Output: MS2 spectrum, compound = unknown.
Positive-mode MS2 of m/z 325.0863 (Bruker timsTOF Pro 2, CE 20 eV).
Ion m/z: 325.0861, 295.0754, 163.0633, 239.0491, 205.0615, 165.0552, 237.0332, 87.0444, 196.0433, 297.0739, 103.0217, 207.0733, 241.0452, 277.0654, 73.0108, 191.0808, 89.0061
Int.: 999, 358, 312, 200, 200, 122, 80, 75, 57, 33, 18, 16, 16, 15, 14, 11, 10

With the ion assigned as [M+H]+, the free molecule has mass 325.0863 - 1.0073 = 324.0790.
The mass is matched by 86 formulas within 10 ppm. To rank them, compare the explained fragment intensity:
C14H16N2O5S +3.2 ppm, 97%
C12H10F2N6O3 +2.4 ppm, 96%
C12H18F2N2O2S2 +3.8 ppm, 95%
Equal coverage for C14H16N2O5S and C12H10F2N6O3 in the MS/MS; the formula we report is C14H16N2O5S (+3.2 ppm, RDBE 8).
Annotated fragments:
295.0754 C13H15N2O4S+, loss of formaldehyde (CH2O)
239.0491 C10H11N2O3S+, loss of C4H6O2
237.0332 C10H9N2O3S+, loss of C4H8O2
205.0615 C10H9N2O3+, loss of C4H8O2S
87.0444 C4H7O2+, loss of C10H10N2O3S
Give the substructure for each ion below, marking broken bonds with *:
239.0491 *Sc1nnc(-c2ccc(OC)c(OC)c2)o1
237.0332 *Sc1nnc(-c2ccc(OC)c(OC)c2)o1
205.0615 *c1nnc(-c2ccc(OC)c(OC)c2)o1
87.0444 *CC1COCO1
Verdict: 2-(3,4-dimethoxyphenyl)-5-{[(1,3-dioxolan-4-yl)methyl]sulfanyl}-1,3,4-oxadiazole, formula C14H16N2O5S, SMILES COc1ccc(-c2nnc(SCC3COCO3)o2)cc1OC.
